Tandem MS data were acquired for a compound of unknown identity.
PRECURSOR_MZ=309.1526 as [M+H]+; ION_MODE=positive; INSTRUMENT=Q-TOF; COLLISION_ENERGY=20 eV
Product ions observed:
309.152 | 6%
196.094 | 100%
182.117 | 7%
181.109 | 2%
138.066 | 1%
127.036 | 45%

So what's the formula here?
C15H18F2N4O
Q: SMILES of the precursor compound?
CN(C)c1noc(CN(Cc2ccc(F)cc2F)C2CC2)n1
Exam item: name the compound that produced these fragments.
5-({cyclopropyl[(2,4-difluorophenyl)methyl]amino}methyl)-N,N-dimethyl-1,2,4-oxadiazol-3-amine
